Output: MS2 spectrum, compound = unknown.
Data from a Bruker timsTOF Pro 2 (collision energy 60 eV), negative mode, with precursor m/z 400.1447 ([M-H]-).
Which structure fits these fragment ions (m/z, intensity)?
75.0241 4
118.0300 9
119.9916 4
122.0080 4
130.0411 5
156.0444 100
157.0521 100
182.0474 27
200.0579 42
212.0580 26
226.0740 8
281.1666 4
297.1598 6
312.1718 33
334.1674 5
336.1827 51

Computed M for [M-H]-: 400.1447 + 1.0073 = 401.1520
There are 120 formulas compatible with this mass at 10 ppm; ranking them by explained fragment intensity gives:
C19H23N5O3S -0.5 ppm, 99%
C13H24N9O2PS +2.1 ppm, 97%
C17H17F2N9O -1.1 ppm, 75%
Taking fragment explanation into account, C19H23N5O3S ranks highest (-0.5 ppm; RDBE 11).
Assigned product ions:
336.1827 C19H22N5O-, loss of sulfur dioxide (O2S)
226.0740 C11H8N5O-, loss of C8H14O2S
212.0580 C10H6N5O-, loss of C9H16O2S
200.0579 C9H6N5O-, loss of C10H16O2S
182.0474 C9H4N5-, loss of C10H18O3S
157.0521 C8H5N4-, loss of C11H17NO3S
118.0300 C7H4NO-, loss of C12H18N4O2S
Q: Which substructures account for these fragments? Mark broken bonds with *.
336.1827 *Nc1ncnn1-c1ccc(C(=O)NC2CCCCC23CCCC3)cc1*
Spectrum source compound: n1cnc2n1-c1ccc(C(=O)NC3CCCCC34CCCC4)cc1S(=O)(=O)N2, C19H23N5O3S.
